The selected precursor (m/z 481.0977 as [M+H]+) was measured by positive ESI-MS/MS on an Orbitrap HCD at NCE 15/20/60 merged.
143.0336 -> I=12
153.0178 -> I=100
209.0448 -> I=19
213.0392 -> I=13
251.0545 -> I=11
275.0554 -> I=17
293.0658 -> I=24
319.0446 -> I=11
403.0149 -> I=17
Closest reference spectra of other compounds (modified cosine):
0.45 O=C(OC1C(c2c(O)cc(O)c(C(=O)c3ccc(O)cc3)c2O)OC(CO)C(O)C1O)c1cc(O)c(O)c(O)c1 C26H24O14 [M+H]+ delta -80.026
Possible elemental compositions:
C21H20O13 (+0.1 ppm), C12H21F4N8O2PS2 (+0.3 ppm), C14H21Cl2F3N6O5 (+0.3 ppm), C13H21F5O13 (+0.4 ppm); 242 CHNOPSFCl formulas within 5 ppm
Assigned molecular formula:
C21H20O13
Major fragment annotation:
319.0446 C15H11O8+, 293.0658 C14H13O7+, 275.0554 C14H11O6+, 251.0545 C12H11O6+, 213.0392 C9H9O6+, 209.0448 C10H9O5+, 153.0178 C7H5O4+, 143.0336 C6H7O4+
Losses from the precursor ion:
C6H10O5 (an anhydrohexose) to 319.0446
In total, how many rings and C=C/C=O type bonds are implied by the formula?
12
Chemotaxonomic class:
Benzenoids > Benzene and substituted derivatives
Biosynthetic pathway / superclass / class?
Shikimates and Phenylpropanoids; Coumarins
Top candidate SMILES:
Oc1c(OC)c(O)cc2c1C1OC(COC(=O)c3cc(O)c(O)c(O)c3)C(O)C(O)C1OC2=O
What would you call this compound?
11-o-Galloylbergenin
Detected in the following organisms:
Peltophorum africanum, Mallotus japonicus and others
